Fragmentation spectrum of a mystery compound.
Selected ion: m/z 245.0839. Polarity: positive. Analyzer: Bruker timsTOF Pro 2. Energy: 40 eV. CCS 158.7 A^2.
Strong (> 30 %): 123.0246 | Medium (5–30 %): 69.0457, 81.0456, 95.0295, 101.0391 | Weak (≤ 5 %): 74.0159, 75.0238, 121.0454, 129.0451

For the [M+H]+ case the neutral comes to 245.0839 - 1.0073 = 244.0766 Da.
Taking C12H9FN4O from the 23 candidates at 10 ppm (+2.4 ppm error, RDBE 10).
Peak-by-peak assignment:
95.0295 C6H4F+, loss of C6H6N4O
69.0457 C3H5N2+, loss of C9H5FN2O
Portions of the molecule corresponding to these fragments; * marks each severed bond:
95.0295 *c1ccccc1F
69.0457 *n1ccnc1
Output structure Fc1ccccc1-c1nnc(Cn2ccnc2)o1, formula C12H9FN4O.
